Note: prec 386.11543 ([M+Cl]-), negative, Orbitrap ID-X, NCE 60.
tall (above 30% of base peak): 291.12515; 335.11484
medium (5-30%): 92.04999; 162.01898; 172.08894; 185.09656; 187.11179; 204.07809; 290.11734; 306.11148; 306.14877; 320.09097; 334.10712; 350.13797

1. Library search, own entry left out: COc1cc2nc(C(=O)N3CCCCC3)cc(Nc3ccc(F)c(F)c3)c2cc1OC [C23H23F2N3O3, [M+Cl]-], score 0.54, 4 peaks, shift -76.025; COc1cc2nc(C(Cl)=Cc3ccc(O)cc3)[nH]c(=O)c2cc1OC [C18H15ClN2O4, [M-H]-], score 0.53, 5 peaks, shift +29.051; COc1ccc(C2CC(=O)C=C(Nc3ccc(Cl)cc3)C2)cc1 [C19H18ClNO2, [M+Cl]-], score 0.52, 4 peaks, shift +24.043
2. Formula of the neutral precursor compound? C21H21NO4
3. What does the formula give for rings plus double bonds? 12
4. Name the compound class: Anilides
5. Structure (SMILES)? CC1(C)C(=O)C(C)(C)c2cc(C(=O)Nc3ccc(C(=O)O)cc3)ccc21
